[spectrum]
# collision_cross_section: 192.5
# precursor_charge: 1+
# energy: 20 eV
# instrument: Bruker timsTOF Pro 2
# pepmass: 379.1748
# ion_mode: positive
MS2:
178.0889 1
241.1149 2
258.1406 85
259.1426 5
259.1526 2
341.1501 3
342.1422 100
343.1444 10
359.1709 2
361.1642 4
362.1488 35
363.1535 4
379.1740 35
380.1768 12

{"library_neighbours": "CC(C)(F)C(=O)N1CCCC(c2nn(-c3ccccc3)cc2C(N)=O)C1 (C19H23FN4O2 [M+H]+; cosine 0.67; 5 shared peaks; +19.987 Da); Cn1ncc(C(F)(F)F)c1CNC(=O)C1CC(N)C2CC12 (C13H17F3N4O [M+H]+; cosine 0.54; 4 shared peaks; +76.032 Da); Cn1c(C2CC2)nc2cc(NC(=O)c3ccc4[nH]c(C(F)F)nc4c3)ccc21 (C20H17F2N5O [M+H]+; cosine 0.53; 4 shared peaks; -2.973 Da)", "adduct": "[M+H]+", "candidate_formulas": "C11H23ClF4N8 (+1.3 ppm), C19H21F3N4O (+2.1 ppm), C15H29F3O5S (-3.3 ppm), C21H24F2O4 (+8.6 ppm); 89 CHNOPSFCl formulas within 10 ppm", "formula": "C19H21F3N4O", "fragments": "362.1488 C19H19F3N3O+, 342.1422 C19H18F2N3O+, 258.1406 C15H17FN3+", "smiles": "NCC(F)(F)CC(=O)N1CCC(c2nccc(-c3ccc(F)cc3)n2)CC1"}
